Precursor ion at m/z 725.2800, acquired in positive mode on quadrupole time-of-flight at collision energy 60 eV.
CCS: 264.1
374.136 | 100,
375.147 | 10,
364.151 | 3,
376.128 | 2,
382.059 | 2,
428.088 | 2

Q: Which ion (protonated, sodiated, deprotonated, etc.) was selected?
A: [2M+Na]+
Q: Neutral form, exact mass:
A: 351.1471
Q: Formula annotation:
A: C21H21NO4
Q: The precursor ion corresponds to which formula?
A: C42H42N2NaO8+
Q: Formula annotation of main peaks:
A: 374.136 C21H21NNaO4+
